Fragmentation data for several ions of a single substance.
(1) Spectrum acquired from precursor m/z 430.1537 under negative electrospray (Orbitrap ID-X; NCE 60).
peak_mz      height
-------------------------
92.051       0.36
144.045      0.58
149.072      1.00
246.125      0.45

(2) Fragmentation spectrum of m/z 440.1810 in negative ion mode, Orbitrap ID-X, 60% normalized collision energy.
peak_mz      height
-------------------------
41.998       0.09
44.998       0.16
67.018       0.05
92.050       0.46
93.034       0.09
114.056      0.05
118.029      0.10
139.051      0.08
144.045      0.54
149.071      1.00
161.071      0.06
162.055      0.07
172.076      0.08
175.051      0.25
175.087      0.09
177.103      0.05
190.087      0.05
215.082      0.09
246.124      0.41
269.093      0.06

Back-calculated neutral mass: 395.1843 from 430.1537 as [M+Cl]-; 395.1828 from 440.1810 as [M+HCOO]-.
Q: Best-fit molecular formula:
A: C22H25N3O4
Q: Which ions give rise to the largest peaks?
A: from the [M+HCOO]- precursor, 246.124 C13H16N3O2-; 175.051 C9H7N2O2-; 149.071 C8H9N2O-; 144.045 C9H6NO-; 92.050 C6H6N-
Q: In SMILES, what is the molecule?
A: c1(C(=O)N2CCCC2C(=O)Nc2cccc(C(=O)NC)c2)ccccc1OCC
